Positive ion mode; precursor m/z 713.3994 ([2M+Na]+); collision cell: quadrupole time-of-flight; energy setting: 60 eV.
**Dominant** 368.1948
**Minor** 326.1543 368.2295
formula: C19H27N3O3
